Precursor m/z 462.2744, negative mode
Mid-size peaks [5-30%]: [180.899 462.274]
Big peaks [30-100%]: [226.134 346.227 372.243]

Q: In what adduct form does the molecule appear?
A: [M-H]-
Q: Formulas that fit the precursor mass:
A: C26H36F3N3O (+1.4 ppm), C22H38N7O2P (-1.7 ppm), C24H33N9O (+1.9 ppm), C28H37N3O3 (-3.9 ppm), C21H42F4NO3P (-4.7 ppm); 36 CHNOPSFCl formulas within 5 ppm
Q: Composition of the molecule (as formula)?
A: C28H37N3O3
Q: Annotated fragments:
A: 372.243 C25H30N3-; 226.134 C14H16N3-
Q: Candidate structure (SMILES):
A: CCOCCn1c(C2CCN(CCc3ccc(C(C)(C)C(=O)O)cc3)CC2)nc2ccccc21
Q: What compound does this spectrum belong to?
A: Bilastine
Q: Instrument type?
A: Orbitrap ID-X
Q: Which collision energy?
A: 20% (normalized)
